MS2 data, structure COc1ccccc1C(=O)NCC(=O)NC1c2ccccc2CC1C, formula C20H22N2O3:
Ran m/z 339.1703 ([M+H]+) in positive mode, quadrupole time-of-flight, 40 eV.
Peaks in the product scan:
77.0389 5 C6H5+
91.0544 9 C7H7+
116.0621 3 C9H8+
129.0703 2 C10H9+
131.0861 63 C10H11+
135.0442 100 C8H7O2+
192.0657 2 C10H10NO3+
